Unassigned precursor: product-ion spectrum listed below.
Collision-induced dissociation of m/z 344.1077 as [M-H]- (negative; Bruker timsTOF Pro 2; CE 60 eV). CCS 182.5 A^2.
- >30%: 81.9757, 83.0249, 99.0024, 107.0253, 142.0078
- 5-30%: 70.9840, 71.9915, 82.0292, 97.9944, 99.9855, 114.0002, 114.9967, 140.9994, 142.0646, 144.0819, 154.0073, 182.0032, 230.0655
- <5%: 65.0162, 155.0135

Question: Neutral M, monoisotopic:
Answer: 345.1147
Question: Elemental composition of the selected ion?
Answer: C17H18N3O3S-
Question: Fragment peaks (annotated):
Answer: 142.0078 C4H4N3OS-, 99.0024 C3H3N2S-, 81.9757 C3NS-
Question: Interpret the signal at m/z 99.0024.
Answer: C3H3N2S-
Question: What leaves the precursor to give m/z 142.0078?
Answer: C13H14O2
Question: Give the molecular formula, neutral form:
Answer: C17H19N3O3S
Question: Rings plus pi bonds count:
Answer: 10
Question: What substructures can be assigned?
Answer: amide; alcohol; benzene ring; pyrrolidine; thiazole
Question: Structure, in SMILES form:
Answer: CC(=O)Nc1nc(C(=O)N2CCC(CO)(c3ccccc3)C2)cs1
Question: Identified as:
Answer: N-{4-[3-(hydroxymethyl)-3-phenylpyrrolidine-1-carbonyl]-1,3-thiazol-2-yl}acetamide
